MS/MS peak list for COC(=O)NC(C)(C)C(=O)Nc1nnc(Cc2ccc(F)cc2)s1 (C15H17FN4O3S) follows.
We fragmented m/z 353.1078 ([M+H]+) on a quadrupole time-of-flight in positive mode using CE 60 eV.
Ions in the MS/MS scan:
| mass/charge | RelativeIntensity | Annotation |
| :-: | :-: | :-: |
| 70.065 | 4.9 | C4H8N+ |
| 72.081 | 37.9 | C4H10N+ |
| 73.065 | 11.7 | C4H9O+ |
| 75.001 | 16.8 |  |
| 84.044 | 14.5 | C4H6NO+ |
| 100.021 | 6.0 |  |
| 109.045 | 100.0 | C7H6F+ |
| 114.013 | 14.3 | C3H4N3S+ |
| 116.071 | 23.2 | C5H10NO2+ |
| 135.048 | 3.7 |  |
| 210.050 | 9.8 | C9H9FN3S+ |
CCS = 182.6
